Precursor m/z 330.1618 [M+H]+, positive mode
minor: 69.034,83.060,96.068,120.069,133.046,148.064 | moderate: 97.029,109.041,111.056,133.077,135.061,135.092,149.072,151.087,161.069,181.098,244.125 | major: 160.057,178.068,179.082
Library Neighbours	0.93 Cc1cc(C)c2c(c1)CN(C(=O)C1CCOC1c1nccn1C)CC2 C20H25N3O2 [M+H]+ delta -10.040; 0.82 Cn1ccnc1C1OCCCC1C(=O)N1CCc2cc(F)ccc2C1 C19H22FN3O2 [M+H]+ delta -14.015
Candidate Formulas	C18H20FN3O2 (+1.7 ppm), C16H25FNO3P (-3.3 ppm), C12H22F3N3O4 (-5.2 ppm); 39 CHNOPSFCl formulas within 10 ppm
Formula	C18H20FN3O2
Fragments	179.082 C9H11N2O2+, 178.068 C10H9FNO+, 160.057 C10H7FN+
Rdbe	10
Groups	amide, benzene ring, imidazole, aryl fluoride
Smiles	n1ccn(C)c1C1OCCC1C(=O)N1CCc2cc(F)ccc2C1
Name	6-fluoro-2-[(2R,3R)-2-(1-methyl-1H-imidazol-2-yl)oxolane-3-carbonyl]-1,2,3,4-tetrahydroisoquinoline
Instrument	Bruker timsTOF Pro 2
Collision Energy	40 eV
Ccs	176.9
